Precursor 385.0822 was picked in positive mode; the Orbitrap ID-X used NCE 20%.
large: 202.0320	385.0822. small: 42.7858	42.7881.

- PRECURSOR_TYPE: [M+H]+
- Molecular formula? C17H15F3N2O3S
- Which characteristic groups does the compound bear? carboxylic acid, amide, benzene ring, pyrrolidine, thiazole, trifluoromethyl
- Molecular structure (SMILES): Cc1nc(-c2ccccc2)c(C(=O)N2CC(C(=O)O)C(C(F)(F)F)C2)s1
